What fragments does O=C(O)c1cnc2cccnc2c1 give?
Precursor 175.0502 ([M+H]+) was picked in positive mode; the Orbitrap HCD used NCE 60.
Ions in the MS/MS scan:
MAJOR [above 30% of base peak]: [104.0492,129.0445 [C8H5N2+],131.0601 [C8H7N2+],147.0551 [C8H7N2O+]]
MODERATE [5-30%]: [77.0382,78.0335,92.0492,95.0489,96.0441,102.0335,120.0442,175.0503 [C9H7N2O2+]]
